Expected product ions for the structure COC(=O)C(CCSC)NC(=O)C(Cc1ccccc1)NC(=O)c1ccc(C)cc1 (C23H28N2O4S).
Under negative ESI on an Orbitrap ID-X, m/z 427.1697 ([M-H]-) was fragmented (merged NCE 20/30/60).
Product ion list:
low [0-5%]: 116.0497 158.0597 232.0786 352.1357 | mid [5-30%]: 158.0269 186.0545 236.1062 303.1483 351.1514 395.1413 427.1673 | high [30-100%]: 41.9980 46.9955 134.0601 212.0701 260.0731 292.0994
